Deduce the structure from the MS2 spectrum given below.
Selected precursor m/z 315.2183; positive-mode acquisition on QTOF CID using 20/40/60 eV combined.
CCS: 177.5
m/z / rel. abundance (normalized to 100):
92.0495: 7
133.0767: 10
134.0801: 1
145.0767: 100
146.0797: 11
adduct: [M+H]+
formula: C18H26N4O
smiles: CCC1CN(C(C)=O)CCC1NCc1cnc2cc(C)ccn12
